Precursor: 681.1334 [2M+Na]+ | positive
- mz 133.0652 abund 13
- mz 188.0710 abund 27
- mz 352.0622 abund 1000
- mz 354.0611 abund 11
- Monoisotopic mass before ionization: 329.0722
- What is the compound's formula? C17H15NO4S
- Suggested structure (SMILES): COc1ccc(-c2nc(CS(=O)(=O)c3ccccc3)co2)cc1
- Instrument: Bruker timsTOF Pro 2
- CE: stepped 20/40/60 eV
- Collision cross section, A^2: 243.4
